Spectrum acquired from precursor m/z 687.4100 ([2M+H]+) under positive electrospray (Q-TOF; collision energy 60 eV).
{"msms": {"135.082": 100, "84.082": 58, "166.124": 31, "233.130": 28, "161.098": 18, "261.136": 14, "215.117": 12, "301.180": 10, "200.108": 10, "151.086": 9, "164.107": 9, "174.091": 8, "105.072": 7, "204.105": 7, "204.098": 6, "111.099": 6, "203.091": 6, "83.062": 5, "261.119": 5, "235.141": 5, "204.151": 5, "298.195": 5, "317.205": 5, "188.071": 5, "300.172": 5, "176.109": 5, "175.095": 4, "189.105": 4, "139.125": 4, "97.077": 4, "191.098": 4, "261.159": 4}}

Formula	C18H25N5O2
Fragments	166.124 C10H16NO+; 135.082 C9H11O+; 84.082 C5H10N+
Diagnostic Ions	84.082 = tetrahydropyridinium (piperidine type)
Smiles	COc1ccccc1CCN(C)C(=O)c1cn(C2CCNCC2)nn1
